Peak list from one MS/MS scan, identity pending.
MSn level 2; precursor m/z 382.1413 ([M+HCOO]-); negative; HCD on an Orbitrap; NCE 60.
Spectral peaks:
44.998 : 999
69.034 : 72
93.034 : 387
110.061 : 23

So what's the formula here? C19H19N3O3
Predicted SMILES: Cc1onc(C)c1CC(=O)NCc1cccnc1Oc1ccccc1
Name: 2-(3,5-DIMETHYL-1,2-OXAZOL-4-YL)-N-[(2-PHENOXYPYRIDIN-3-YL)METHYL]ACETAMIDE
